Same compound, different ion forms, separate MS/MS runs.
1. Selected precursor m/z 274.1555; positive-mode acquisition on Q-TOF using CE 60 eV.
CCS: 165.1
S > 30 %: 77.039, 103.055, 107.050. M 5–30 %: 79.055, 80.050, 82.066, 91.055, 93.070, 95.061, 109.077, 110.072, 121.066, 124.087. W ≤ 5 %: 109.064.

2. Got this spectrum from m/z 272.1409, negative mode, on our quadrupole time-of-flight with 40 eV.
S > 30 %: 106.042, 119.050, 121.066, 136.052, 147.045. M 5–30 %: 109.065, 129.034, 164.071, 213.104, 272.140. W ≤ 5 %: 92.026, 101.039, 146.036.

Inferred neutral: 273.1482 from 274.1555 as [M+H]+; 273.1482 from 272.1409 as [M-H]-
- Predicted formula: C15H19N3O2
- What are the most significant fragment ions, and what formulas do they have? from the [M-H]- precursor, 147.045 C9H7O2-; 136.052 C6H6N3O-; 121.066 C8H9O-; 119.050 C8H7O-; 106.042 C5H4N3-
- Best-matching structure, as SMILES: CCc1c(NC(=O)CCc2cccc(O)c2)cnn1C
- Name: N-(5-ethyl-1-methyl-1H-pyrazol-4-yl)-3-(3-hydroxyphenyl)propanamide
